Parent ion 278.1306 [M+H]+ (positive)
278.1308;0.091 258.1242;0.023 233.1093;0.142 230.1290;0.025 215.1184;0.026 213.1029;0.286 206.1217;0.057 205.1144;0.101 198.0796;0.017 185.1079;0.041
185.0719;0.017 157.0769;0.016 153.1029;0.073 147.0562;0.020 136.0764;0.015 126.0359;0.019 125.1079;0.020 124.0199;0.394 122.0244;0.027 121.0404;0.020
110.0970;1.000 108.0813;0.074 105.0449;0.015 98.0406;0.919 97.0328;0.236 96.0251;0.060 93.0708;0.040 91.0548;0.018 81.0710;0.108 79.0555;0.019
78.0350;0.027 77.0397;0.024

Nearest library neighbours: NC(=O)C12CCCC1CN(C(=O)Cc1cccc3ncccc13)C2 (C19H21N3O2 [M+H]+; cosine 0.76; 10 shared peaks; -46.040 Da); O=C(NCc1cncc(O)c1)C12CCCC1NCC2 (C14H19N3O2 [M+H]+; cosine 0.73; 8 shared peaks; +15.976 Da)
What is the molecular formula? C14H16FN3O2
Determine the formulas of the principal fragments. 233.1093 C13H14FN2O+, 205.1144 C12H14FN2+, 124.0199 C6H3FNO+, 110.0970 C7H12N+, 108.0813 C7H10N+, 98.0406 C5H5FN+, 97.0328 C5H4FN+, 81.0710 C6H9+
SMILES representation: NC(=O)C1C2CCCC2CN1C(=O)c1ccncc1F
Instrument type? Bruker timsTOF Pro 2
CE: 40 eV
Collision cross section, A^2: 164.8
